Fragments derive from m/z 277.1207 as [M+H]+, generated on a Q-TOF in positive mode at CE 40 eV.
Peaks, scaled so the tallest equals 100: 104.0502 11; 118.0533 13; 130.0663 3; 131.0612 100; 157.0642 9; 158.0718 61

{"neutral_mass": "276.1123", "candidate_formulas": "C15H12N6 (+3.9 ppm), C9H14F2N6O2 (-4.4 ppm), C10H18FN4O2P (-6.2 ppm), C11H18ClFN4O (-6.9 ppm); 27 CHNOPSFCl formulas within 10 ppm", "formula": "C15H12N6", "precursor_ion": "C15H13N6+", "smiles": "N#Cc1ccc(NCc2cccnc2-n2cccn2)nc1"}
